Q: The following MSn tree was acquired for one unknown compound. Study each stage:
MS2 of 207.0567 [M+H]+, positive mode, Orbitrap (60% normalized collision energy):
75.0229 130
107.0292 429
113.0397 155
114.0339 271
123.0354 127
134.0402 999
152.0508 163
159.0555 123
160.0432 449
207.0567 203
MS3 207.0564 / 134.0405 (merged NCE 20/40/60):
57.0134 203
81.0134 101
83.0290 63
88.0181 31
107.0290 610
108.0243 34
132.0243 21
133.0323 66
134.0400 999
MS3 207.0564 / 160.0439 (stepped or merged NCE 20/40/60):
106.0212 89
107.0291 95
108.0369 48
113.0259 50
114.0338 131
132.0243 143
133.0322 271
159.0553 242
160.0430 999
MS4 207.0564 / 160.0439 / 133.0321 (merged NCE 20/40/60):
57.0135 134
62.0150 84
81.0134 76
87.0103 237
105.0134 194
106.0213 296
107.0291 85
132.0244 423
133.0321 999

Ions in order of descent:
C10H8FN2O2+, minus CH3O2 gives C9H5FN2+, minus CHN gives C8H4FN+
{"formula": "C10H7FN2O2", "smiles": "O=C(O)c1ccn(-c2ccccc2F)n1"}
